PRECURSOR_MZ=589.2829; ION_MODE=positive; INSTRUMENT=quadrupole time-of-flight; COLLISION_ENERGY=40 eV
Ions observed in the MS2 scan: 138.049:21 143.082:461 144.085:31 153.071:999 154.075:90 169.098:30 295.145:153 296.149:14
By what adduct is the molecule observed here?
[2M+H]+
So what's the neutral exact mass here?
294.1380
Any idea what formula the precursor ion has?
C30H39F2N4O6+
Deduce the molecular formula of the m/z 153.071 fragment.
C9H10FO+
Elemental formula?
C15H19FN2O3
Functional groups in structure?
amide, lactam, methoxy, benzene ring, aryl fluoride
Which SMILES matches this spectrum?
C(C)(NC(=O)C1CC(=O)N(C)C1)c1cc(F)ccc1OC
